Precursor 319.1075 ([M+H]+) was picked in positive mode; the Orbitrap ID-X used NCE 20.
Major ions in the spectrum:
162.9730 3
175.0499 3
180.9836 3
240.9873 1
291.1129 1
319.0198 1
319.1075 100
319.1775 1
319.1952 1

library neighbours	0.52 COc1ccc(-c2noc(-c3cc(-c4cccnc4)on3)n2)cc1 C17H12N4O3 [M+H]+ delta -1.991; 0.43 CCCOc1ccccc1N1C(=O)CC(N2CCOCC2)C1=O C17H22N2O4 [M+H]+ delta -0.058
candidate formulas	C19H14N2O3 (-0.7 ppm), C10H16FN6O3P (-1.0 ppm), C9H23N2O6PS (-3.8 ppm); 35 CHNOPSFCl formulas within 5 ppm
formula	C19H14N2O3
precursor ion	C19H15N2O3+
smiles	O=C1CC2c3ccccc3C1C1C(=O)N(c3cccnc3)C(=O)C21
